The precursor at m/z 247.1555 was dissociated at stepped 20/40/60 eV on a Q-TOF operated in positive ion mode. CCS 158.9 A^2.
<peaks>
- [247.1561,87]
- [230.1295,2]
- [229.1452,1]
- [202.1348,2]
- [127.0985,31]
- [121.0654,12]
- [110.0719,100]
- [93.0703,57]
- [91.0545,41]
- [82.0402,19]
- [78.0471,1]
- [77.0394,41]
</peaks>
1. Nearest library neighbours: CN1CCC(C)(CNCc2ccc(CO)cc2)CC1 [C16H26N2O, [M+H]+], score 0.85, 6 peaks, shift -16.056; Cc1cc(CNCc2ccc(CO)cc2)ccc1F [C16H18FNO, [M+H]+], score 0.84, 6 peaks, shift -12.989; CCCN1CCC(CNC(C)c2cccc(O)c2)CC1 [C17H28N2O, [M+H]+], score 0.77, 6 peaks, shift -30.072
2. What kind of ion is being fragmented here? [M+H-NH3]+
3. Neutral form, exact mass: 263.1746
4. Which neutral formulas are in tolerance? C13H21N5O (+0.6 ppm), C11H26N3O2P (-5.7 ppm), C12H25NO5 (+5.7 ppm), C12H26ClN3O (-6.3 ppm); 6 CHNOPSFCl formulas within 10 ppm
5. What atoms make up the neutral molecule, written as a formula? C13H21N5O
6. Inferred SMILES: CCn1ncc(CNC(=O)C2CC3CC(N)C3C2)n1
7. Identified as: 6-amino-N-[(2-ethyl-2H-1,2,3-triazol-4-yl)methyl]bicyclo[3.2.0]heptane-3-carboxamide
